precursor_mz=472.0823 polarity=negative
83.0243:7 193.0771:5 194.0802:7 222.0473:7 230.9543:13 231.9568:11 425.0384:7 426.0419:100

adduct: [M+Cl]-
formula: C22H17F2N5OS
instrument: Orbitrap ID-X
collision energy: NCE 15%
